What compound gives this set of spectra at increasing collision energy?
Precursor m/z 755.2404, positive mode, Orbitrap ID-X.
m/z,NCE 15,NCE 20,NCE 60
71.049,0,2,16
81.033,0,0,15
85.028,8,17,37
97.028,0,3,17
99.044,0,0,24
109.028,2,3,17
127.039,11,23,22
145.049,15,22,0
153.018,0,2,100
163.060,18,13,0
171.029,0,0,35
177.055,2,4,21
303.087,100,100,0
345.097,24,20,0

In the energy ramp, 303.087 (C16H15O6+) starts as the base peak and 153.018 (C7H5O4+) ends as it.
Adduct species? [M+H]+
Molecular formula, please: C34H42O19
What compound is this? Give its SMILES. Oc1ccc(C2CC(=O)c3c(O)cc(OC4OC(COC(=O)CC(C)(O)CC(=O)O)C(O)C(O)C4OC4OC(C)C(O)C(O)C4O)cc3O2)cc1OC
